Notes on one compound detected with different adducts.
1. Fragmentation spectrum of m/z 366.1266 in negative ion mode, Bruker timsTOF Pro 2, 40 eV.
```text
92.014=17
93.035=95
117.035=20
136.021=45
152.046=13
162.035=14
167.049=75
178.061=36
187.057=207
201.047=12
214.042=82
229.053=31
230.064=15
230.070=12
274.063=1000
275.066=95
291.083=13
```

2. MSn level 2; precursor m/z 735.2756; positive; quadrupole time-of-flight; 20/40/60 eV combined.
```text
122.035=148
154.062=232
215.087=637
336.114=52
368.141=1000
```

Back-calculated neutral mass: 367.1339 from 366.1266 as [M-H]-; 367.1342 from 735.2756 as [2M+H]+.
Formula	C20H18FN3O3
Fragments	from the [M-H]- precursor, 274.063 C13H9FN3O3-, 187.057 C12H8FO-, 178.061 C8H8N3O2-, 167.049 C12H7O-, 93.035 C6H5O-
Smiles	COC(=O)c1ccc(NC(C)c2ccc(Oc3ccccc3)c(F)c2)nn1
